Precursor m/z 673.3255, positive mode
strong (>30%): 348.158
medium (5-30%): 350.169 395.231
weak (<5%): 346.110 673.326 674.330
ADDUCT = [2M+Na]+
FORMULA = C20H23NO3
PRECURSOR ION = C40H46N2NaO6+
FRAGMENTS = 348.158 C20H23NNaO3+
INSTRUMENT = Bruker timsTOF Pro 2
COLLISION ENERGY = stepped 20/40/60 eV
CCS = 260.4
